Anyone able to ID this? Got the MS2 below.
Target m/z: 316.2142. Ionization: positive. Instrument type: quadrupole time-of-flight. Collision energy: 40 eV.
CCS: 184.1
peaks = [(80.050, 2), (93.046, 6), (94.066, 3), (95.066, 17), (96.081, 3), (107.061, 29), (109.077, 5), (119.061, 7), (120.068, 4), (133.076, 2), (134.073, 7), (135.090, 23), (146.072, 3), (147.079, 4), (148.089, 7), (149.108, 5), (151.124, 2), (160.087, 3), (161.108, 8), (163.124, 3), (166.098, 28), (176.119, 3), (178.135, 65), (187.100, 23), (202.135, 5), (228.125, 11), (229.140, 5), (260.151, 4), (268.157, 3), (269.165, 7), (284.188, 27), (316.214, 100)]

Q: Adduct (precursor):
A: [M+H]+
Q: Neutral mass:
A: 315.2059
Q: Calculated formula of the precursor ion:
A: C17H26N5O+
Q: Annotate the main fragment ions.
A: 178.135 C10H16N3+, 166.098 C8H12N3O+, 107.061 C6H7N2+
Q: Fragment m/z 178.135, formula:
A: C10H16N3+
Q: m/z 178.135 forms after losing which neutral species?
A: C7H10N2O
Q: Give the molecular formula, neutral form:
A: C17H25N5O
Q: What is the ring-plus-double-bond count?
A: 8
Q: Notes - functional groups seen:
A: methoxy, aniline nitrogen, pyrrolidine, pyrazole, pyrimidine
Q: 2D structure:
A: COCc1nc(C)cc(N2CC(c3cnn(C)c3)C(C)(C)C2)n1
